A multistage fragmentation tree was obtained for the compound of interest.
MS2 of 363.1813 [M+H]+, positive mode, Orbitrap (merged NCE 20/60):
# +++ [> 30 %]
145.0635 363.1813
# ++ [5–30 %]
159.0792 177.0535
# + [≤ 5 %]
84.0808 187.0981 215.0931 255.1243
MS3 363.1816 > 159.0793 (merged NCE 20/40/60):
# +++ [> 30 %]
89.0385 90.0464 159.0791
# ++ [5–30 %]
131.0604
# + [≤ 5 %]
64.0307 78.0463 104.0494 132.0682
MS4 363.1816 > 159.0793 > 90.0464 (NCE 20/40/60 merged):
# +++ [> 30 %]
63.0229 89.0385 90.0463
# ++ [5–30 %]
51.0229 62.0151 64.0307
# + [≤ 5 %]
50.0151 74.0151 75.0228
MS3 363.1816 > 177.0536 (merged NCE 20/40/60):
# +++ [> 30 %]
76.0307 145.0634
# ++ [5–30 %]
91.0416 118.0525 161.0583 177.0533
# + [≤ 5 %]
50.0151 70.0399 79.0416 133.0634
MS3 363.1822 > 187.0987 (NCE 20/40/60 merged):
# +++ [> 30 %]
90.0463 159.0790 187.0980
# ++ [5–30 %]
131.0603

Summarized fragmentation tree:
C21H23N4O2+ -(C11H12O2)-> C10H11N4+
- Neutral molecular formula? C21H22N4O2
- Translate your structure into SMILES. O=C(c1ccc(-n2cnnc2)cc1)N1CCC(C(O)c2ccccc2)CC1
